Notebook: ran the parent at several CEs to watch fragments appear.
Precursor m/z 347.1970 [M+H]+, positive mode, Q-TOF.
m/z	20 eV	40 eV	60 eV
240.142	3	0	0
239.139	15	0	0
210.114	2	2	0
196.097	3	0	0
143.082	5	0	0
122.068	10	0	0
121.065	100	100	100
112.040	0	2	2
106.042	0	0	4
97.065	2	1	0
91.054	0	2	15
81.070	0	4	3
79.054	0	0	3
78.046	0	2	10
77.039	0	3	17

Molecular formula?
C19H26N2O4
Q: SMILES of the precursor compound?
c1(OC)ccc(CN2CC(C(=O)NCCC3CCCO3)CC2=O)cc1
Chemical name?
1-[(4-methoxyphenyl)methyl]-5-oxo-N-[2-(oxolan-2-yl)ethyl]pyrrolidine-3-carboxamide
